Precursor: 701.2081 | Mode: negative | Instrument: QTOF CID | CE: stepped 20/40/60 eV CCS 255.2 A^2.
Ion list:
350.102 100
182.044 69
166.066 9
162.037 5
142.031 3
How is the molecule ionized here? [2M-H]-. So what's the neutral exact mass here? 351.1082. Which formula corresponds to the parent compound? C18H16F3NO3. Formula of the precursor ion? C36H31F6N2O6-. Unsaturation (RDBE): 10. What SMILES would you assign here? O=C(O)C1CN(C(=O)Cc2ccc3ccccc3c2)CC1C(F)(F)F.
